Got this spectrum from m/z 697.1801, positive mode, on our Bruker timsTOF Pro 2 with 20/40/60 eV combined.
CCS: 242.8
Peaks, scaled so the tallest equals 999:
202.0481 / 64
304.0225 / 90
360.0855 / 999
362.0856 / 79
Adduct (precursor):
[2M+Na]+
Give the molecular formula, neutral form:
C14H18F3NO3S
double_bond_equivalents:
5
